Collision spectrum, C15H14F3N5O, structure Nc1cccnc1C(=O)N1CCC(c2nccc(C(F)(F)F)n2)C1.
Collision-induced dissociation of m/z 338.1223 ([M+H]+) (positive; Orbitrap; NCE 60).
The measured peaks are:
pic 66.033 / 3 (C4H4N+)
pic 93.044 / 63 (C5H5N2+)
pic 111.055 / 100
pic 139.050 / 7
pic 189.063 / 38 (C8H8F3N2+)
pic 218.090 / 3 (C9H11F3N3+)
